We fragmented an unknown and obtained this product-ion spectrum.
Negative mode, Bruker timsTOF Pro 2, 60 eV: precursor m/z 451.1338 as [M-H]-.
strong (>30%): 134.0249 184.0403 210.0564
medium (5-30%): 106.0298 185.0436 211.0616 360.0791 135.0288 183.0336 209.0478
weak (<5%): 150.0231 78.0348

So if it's [M-H]-, the molecule itself is 451.1338 + 1.0073 = 452.1411 Da.
Mass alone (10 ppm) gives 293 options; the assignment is C24H24N2O5S, error +1.1 ppm, RDBE 14.
The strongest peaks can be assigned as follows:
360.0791 C17H16N2O5S-, loss of C7H7
210.0564 C13H8NO2-, loss of C11H15NO3S
150.0231 C4H8NO3S-, loss of C20H15NO2
134.0249 C7H4NO2-, loss of C17H19NO3S
106.0298 C6H4NO-, loss of C18H19NO4S
Fragments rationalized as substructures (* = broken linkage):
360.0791 *Oc1ccc(NC(=O)c2cccc(S(=O)(=O)N3CCOCC3)c2)cc1
210.0564 *Oc1ccc(NC(=O)c2cccc(*)c2)cc1
150.0231 *S(=O)(=O)N1CCOCC1
134.0249 *Oc1ccc(NC(*)=O)cc1
Assigned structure O=C(Nc1ccc(OCc2ccccc2)cc1)c1cccc(S(=O)(=O)N2CCOCC2)c1; molecular formula C24H24N2O5S.
